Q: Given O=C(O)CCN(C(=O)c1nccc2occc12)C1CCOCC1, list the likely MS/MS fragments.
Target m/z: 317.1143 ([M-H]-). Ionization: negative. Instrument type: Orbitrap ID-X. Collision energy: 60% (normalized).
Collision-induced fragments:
# Low abundance, ≤ 5 %
44.9978, 61.9878, 132.0449, 161.0348
# Less abundant, 5–30 %
90.0344, 245.0925
# Abundant, > 30 %
118.0293
